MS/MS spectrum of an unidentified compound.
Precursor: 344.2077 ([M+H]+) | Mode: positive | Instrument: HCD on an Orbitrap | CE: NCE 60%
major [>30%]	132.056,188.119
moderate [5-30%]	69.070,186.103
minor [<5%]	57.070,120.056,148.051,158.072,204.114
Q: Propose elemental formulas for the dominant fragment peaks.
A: 132.056 C7H6N3+; 120.056 C6H6N3+; 69.070 C5H9+
Q: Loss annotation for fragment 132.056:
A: C11H20N2O2
Q: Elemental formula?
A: C18H25N5O2
Q: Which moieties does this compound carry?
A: amide; aniline nitrogen; pyridine; piperidine
Q: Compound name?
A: N-BUTYL-N-METHYL-3-[2-(PIPERIDIN-1-YL)PYRIDIN-4-YL]-1,2,4-OXADIAZOLE-5-CARBOXAMIDE
Q: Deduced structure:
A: CCCCN(C)C(=O)c1nc(-c2ccnc(N3CCCCC3)c2)no1
